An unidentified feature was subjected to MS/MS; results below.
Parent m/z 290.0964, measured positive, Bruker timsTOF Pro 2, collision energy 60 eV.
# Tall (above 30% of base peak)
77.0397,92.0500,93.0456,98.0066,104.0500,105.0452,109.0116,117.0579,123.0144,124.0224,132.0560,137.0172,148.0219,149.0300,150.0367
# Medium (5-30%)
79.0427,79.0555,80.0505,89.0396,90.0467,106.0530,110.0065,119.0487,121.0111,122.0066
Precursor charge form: [M+H]+. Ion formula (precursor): C14H16N3O2S+. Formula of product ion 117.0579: C8H7N+. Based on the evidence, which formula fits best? C14H15N3O2S. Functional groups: carboxylic acid, pyrazole, thiazole. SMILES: C1CCC1Cn1nccc1C=Cc1ncc(C(=O)O)s1. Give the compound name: 2-{2-[1-(cyclobutylmethyl)-1H-pyrazol-5-yl]ethenyl}-1,3-thiazole-5-carboxylic acid.
